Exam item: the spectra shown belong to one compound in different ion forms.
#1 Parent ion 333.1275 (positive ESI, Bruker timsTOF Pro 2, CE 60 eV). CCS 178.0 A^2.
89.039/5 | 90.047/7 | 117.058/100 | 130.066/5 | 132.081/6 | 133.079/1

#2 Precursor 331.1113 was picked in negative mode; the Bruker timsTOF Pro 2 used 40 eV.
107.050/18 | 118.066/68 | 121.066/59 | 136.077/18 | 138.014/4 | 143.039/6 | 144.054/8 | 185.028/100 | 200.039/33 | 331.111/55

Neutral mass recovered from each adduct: 332.1202 from 333.1275 as [M+H]+, 332.1186 from 331.1113 as [M-H]-.
1. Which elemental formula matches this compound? C17H20N2O3S
2. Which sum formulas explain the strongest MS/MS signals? from the [M+H]+ precursor, 132.081 C9H10N+; 130.066 C9H8N+; 117.058 C8H7N+; 90.047 C7H6+; 89.039 C7H5+
3. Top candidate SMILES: COCc1cccc(S(=O)(=O)NCC2(c3ccccn3)CC2)c1
